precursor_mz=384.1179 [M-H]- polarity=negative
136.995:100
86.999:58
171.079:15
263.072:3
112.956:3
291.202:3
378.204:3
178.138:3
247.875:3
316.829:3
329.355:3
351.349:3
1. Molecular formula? C17H18F3N3O4
2. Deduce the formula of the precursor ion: C17H17F3N3O4-
3. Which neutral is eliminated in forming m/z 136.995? C14H17NO3
4. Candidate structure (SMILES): COC1(CNC(=O)c2cccc(-c3noc(C(F)(F)F)n3)c2)CCOCC1
5. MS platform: Bruker timsTOF Pro 2
6. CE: 40 eV
7. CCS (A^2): 202.6
